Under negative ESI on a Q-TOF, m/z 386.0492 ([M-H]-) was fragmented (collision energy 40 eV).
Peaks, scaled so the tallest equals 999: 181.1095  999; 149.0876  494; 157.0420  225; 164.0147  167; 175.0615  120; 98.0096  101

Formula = C14H17N3O6S2
Smiles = Cc1nc(C(C)NC(=O)c2ccc(CNS(C)(=O)=O)o2)sc1C(=O)O
